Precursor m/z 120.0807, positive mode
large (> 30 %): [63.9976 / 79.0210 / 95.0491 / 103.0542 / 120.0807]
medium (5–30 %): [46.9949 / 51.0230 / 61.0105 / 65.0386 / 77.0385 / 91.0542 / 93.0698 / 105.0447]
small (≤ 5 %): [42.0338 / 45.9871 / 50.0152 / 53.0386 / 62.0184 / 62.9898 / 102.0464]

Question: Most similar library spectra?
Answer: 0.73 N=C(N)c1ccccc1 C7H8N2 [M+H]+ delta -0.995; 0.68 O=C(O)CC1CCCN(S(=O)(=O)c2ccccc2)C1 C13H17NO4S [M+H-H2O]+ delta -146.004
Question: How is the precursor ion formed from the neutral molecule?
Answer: [M+H-H2O]+
Question: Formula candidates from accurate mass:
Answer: C8H11NO (-0.6 ppm)
Question: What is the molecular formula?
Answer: C8H11NO
Question: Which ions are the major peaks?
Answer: 103.0542 C8H7+; 102.0464 C8H6+; 93.0698 C7H9+; 91.0542 C7H7+; 77.0385 C6H5+
Question: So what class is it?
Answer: Organonitrogen compounds / Amines
Question: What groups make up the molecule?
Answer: alcohol; primary amine; benzene ring
Question: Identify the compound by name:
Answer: 2-Amino-1-phenylethanol
Question: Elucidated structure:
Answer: OC(CN)c1ccccc1
Question: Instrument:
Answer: Orbitrap ID-X, MSn scans merged into one pseudo-MS2
Question: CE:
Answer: stepped or merged NCE 20/40/45/60
